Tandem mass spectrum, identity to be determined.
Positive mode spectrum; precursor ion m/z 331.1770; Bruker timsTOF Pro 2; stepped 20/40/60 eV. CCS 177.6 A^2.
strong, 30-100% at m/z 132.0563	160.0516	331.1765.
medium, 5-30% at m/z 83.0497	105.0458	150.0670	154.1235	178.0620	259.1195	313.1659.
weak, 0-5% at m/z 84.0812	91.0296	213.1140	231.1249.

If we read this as [M+H]+, the neutral should be 331.1770 - 1.0073 = 330.1697 Da.
Entry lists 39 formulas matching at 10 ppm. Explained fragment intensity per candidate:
C17H22N4O3 +1.6 ppm, 100%
C15H27N2O4P -3.4 ppm, 100%
C11H23N8O2P +4.7 ppm, 100%
C10H19FN10O2 +6.3 ppm, 100%
Candidate C17H22N4O3 preferred (+1.6 ppm, RDBE 9); candidates such as C15H27N2O4P achieve the same coverage only with more heteroatom kinds.
Candidate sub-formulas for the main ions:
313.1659 C17H21N4O2+, loss of water (H2O)
259.1195 C13H15N4O2+, loss of C4H8O
160.0516 C8H6N3O+, loss of C9H17NO2
132.0563 C7H6N3+, loss of C10H17NO3
83.0497 C5H7O+, loss of C12H16N4O2
Structural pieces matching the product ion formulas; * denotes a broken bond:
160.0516 *C(=O)c1ccnc2c1ncn2C
132.0563 *c1ccnc2c1ncn2C
83.0497 *CC1(*)CCOC1
Candidate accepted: Cn1cnc2c(C(=O)N3CC(C)(C)OC4(CCOC4)C3)ccnc21, C17H22N4O3.
Caveat: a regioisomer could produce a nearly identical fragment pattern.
